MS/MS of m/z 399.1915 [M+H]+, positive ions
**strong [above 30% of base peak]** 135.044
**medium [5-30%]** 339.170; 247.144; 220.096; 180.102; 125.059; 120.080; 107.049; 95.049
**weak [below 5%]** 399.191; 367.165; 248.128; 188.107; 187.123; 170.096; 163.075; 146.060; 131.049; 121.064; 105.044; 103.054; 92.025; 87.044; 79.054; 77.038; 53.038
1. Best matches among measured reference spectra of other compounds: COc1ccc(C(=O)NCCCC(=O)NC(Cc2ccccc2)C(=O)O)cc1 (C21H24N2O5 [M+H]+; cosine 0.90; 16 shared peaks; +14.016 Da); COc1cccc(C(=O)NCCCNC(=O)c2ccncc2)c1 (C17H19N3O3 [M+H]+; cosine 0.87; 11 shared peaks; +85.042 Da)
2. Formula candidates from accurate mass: C22H26N2O5 (+0.1 ppm), C14H28ClFN6O4 (-0.6 ppm), C17H29F3N2O3S (-2.2 ppm), C17H35ClN2O2S2 (+3.5 ppm); 47 CHNOPSFCl formulas within 5 ppm
3. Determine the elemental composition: C22H26N2O5
4. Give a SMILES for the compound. COC(=O)C(Cc1ccccc1)NC(=O)CCCNC(=O)c1cccc(OC)c1
5. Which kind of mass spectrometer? Orbitrap ID-X
6. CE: NCE 20/30/60 merged
